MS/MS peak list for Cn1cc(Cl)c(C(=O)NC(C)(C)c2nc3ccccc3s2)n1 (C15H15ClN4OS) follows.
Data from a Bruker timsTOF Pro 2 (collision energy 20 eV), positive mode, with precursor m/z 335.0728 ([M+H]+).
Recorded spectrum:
335.0739|5
176.0536|100
160.0276|13
143.0010|5
